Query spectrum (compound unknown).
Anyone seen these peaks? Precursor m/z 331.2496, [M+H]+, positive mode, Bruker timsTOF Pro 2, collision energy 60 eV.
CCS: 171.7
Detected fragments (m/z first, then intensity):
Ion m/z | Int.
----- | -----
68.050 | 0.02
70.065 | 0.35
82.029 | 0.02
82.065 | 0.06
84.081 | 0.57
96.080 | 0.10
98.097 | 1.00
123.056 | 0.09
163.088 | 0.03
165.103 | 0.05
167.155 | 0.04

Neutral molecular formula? C19H30N4O
Annotation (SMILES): CN1CCCC1CN1CCC(Oc2cccnc2N2CCCC2)C1
